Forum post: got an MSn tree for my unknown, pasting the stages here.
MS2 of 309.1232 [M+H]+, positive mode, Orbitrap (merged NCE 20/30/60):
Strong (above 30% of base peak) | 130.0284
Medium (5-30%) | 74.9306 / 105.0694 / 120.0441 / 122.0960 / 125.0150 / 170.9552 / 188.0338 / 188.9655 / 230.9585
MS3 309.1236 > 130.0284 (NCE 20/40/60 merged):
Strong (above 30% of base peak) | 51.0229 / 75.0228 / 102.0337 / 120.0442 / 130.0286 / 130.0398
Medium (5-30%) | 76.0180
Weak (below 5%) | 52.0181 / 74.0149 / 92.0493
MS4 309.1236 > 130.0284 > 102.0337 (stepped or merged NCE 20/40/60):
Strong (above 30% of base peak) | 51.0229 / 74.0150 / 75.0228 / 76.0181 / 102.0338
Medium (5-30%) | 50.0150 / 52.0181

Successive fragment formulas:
C18H17N2O3+ -(C10H13NO2)-> C8H4NO+ -(CO)-> C7H4N+
{"formula": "C18H16N2O3", "smiles": "C(=O)(OCC(=O)NCCc1ccccc1)c1cccc(C#N)c1", "name": "2-oxo-2-(phenethylamino)ethyl 3-cyanobenzoate"}
